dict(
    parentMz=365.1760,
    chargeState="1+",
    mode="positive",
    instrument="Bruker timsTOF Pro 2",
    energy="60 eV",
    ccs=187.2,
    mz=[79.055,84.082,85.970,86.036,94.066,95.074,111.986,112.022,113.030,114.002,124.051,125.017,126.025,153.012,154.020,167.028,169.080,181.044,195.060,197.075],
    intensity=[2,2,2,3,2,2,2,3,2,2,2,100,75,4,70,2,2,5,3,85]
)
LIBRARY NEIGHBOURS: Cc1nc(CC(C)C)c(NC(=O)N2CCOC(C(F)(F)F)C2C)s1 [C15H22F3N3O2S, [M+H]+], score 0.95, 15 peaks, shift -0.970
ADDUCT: [M+H]+
NEUTRAL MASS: 364.1681
FORMULA: C16H24N6O2S
FRAGMENTS: 197.075 C9H13N2OS+; 181.044 C8H9N2OS+; 153.012 C6H5N2OS+; 126.025 C5H6N2S+; 125.017 C5H5N2S+
DIAGNOSTIC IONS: 84.082 = tetrahydropyridinium (piperidine type)
SMILES: Cc1nc(CC(C)C)c(NC(=O)N2CCC(n3cn[nH]c3=O)CC2)s1
